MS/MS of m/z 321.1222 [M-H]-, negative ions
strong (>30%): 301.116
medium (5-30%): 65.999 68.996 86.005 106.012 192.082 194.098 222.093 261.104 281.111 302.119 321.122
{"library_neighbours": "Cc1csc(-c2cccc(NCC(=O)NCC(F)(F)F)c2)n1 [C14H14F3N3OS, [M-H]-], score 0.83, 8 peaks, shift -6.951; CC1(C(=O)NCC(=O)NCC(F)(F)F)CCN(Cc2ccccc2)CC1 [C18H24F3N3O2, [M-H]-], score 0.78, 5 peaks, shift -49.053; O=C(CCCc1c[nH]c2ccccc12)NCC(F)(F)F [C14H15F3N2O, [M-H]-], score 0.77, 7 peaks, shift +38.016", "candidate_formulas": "C13H23ClN2O5 (-0.2 ppm), C17H17F3N2O (+0.6 ppm), C10H14F4N8 (+5.3 ppm); 50 CHNOPSFCl formulas within 10 ppm", "formula": "C17H17F3N2O", "fragments": "301.116 C17H15F2N2O-, 261.104 C17H13N2O-, 86.005 C3HFNO-", "smiles": "c1cccc(Cc2ccccc2NCC(=O)NCC(F)(F)F)c1", "instrument": "Bruker timsTOF Pro 2", "collision_energy": "stepped 20/40/60 eV", "ccs": "173.8"}
